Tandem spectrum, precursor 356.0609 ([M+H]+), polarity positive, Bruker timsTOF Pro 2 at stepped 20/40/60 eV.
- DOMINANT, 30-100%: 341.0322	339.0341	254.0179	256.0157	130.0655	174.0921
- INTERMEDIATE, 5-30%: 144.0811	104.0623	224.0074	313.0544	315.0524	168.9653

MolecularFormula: C14H18BrN3O3
Enter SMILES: NC(=O)NC(=O)CCN1CCOC(c2ccc(Br)cc2)C1
